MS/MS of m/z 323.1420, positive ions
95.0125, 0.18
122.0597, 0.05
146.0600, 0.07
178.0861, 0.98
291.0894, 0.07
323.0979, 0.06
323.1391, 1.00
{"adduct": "[M+H]+", "formula": "C16H22N2O3S", "rdbe": "7", "smiles": "N(CC1CC2CCC1C2)S(=O)(=O)c1ccc(NC(C)=O)cc1", "instrument": "Orbitrap ID-X", "collision_energy": "NCE 20%"}
